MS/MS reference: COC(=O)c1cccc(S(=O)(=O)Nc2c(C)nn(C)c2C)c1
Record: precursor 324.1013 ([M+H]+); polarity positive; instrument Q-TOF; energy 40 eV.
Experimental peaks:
abundant, over 30%: 84.0685, 124.0874. less abundant, 5 to 30%: 83.0606, 107.0607, 110.0718, 168.9953.
CCS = 170.0
